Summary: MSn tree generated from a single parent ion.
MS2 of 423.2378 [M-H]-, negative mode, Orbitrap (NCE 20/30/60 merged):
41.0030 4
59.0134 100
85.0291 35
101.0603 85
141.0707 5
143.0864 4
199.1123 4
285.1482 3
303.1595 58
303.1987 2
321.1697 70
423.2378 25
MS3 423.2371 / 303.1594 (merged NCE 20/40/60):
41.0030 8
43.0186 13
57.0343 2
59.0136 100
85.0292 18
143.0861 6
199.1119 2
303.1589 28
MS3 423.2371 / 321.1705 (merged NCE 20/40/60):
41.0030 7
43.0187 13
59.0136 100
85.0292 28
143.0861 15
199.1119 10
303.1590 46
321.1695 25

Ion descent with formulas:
C23H35O7-, minus C5H12O3 gives C18H23O4-
C23H35O7-, minus C5H10O2 gives C18H25O5-
Formula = C23H36O7
Smiles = CCC(C)C(=O)OC1CC(O)C=C2C=CC(C)C(CCC(O)CC(O)CC(=O)O)C21
Name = pravastatin
